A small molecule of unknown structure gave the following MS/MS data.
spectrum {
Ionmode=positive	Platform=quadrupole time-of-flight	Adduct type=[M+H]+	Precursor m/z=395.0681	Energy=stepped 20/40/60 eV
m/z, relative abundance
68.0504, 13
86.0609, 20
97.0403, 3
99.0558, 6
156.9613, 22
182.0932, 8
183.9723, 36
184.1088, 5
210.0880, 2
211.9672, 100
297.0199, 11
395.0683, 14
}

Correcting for [M+H]+, the parent compound comes out at 395.0681 - 1.0073 = 394.0608 Da.
222 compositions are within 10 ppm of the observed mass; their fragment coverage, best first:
C13H16F6N2OS2 0.0 ppm, 100%
C13H11FN8O4S +0.1 ppm, 100%
C10H16Cl2N10OS +0.5 ppm, 100%
C15H14F4N2O4S -0.6 ppm, 100%
C17H16Cl2N4O3 +2.2 ppm, 100%
Tie-break: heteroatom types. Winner C17H16Cl2N4O3 (+2.2 ppm, RDBE 11); runner-up C13H16F6N2OS2 needs more element kinds.
Reading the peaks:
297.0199 C13H11Cl2N2O2+, loss of C4H6N2O
211.9672 C9H4Cl2NO+, loss of C8H13N3O2
183.9723 C8H4Cl2N+, loss of C9H13N3O3
86.0609 C4H8NO+, loss of C13H9Cl2N3O2
68.0504 C4H6N+, loss of C13H11Cl2N3O3
Product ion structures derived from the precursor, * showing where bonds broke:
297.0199 *C1CC(O)CN1C(=O)c1[nH]c2ccc(Cl)cc2c1Cl
211.9672 *C(=O)c1[nH]c2ccc(Cl)cc2c1Cl
183.9723 *c1[nH]c2ccc(Cl)cc2c1Cl
86.0609 *C1CC(O)CN1*
ID: CCc1nnc(C2CC(O)CN2C(=O)c2[nH]c3ccc(Cl)cc3c2Cl)o1  FORMULA: C17H16Cl2N4O3
